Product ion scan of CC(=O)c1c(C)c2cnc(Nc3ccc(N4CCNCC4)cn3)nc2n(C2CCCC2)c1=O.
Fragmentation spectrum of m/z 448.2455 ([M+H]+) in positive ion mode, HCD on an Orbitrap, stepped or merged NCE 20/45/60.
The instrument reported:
mz:380.1825; h:100; id:C19H22N7O2+ | mz:448.2451; h:64; id:C24H30N7O2+ | mz:83.0600; h:24; id:C4H7N2+ | mz:162.1022; h:15; id:C9H12N3+ | mz:319.1298; h:14; id:C17H15N6O+ | mz:201.0767; h:11; id:C10H9N4O+ | mz:298.1295; h:10 | mz:307.1298; h:9; id:C16H15N6O+
